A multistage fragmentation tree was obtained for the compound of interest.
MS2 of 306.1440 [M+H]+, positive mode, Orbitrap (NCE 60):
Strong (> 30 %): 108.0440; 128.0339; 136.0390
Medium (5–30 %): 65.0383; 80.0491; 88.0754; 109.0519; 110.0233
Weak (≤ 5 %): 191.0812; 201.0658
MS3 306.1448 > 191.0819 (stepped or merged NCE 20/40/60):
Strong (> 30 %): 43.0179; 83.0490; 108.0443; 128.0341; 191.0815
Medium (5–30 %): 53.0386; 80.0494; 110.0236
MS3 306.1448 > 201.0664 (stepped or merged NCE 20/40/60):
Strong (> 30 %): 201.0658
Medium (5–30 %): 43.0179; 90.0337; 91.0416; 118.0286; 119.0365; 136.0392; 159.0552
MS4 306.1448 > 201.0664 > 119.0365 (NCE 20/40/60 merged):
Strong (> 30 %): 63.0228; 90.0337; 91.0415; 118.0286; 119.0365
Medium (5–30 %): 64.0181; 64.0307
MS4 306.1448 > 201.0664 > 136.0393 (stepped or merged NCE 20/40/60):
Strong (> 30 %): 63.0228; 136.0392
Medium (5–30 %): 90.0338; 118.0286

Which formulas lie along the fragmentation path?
C15H20N3O4+ -(C5H9NO2)-> C10H11N2O2+
C15H20N3O4+ -(C4H11NO2)-> C11H9N2O2+ -(C4H4NO)-> C7H5NO+
C15H20N3O4+ -(C4H11NO2)-> C11H9N2O2+ -(C4H3N)-> C7H6NO2+
Formula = C15H19N3O4
Smiles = Cc1cc(C(=O)NCC(c2ccco2)N2CCOCC2)no1
